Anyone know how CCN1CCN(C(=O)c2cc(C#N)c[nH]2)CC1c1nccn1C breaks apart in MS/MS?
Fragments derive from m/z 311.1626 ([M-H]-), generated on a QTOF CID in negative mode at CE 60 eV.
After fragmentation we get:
strong (>30%): 91.031 90.023
medium (5-30%): 118.018
weak (<5%): 185.046 158.034
Ion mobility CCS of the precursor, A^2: 176.5
